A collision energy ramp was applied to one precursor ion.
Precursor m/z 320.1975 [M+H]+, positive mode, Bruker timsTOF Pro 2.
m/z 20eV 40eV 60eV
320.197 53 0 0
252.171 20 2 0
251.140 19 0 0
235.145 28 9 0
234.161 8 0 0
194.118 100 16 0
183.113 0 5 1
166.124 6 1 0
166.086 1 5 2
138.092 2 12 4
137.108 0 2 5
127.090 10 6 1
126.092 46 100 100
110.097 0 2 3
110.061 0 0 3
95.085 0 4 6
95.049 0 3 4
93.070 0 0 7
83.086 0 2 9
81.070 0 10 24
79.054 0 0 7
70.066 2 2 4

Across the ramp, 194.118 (C11H16NO2+) is the base peak at the low end and 126.092 (C7H12NO+) at the high end.
- Assign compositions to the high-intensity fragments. 252.171 C13H22N3O2+; 251.140 C13H19N2O3+; 235.145 C13H19N2O2+; 194.118 C11H16NO2+; 138.092 C8H12NO+; 126.092 C7H12NO+; 81.070 C6H9+
- Give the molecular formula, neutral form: C17H25N3O3
- Molecular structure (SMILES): O=C(NC1CCC(C(=O)N2CC(=O)N(C3CC3)C2)CC1)C1CC1
